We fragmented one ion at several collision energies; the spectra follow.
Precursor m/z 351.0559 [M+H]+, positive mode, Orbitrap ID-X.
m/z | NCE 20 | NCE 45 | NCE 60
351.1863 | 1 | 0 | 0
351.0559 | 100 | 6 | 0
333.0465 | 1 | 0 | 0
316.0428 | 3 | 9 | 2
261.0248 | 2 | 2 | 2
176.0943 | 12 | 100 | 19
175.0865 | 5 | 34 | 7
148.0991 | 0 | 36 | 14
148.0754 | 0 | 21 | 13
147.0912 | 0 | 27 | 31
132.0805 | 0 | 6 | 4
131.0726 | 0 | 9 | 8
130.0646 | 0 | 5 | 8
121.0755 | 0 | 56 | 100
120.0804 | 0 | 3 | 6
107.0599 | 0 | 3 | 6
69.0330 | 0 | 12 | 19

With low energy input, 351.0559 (C16H16ClN2O3S+) is the prominent product ion; with high energy input, 121.0755 (C7H9N2+) is.
FRAGMENTS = 176.0943 C10H12N2O+, 175.0865 C10H11N2O+, 148.0991 C9H12N2+, 148.0754 C9H10NO+, 147.0912 C9H11N2+, 121.0755 C7H9N2+, 69.0330 C4H5O+
FORMULA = C16H15ClN2O3S
SMILES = c1c(Cl)cccc1S(=O)(=O)Nc1cccc(N2CCCC2=O)c1
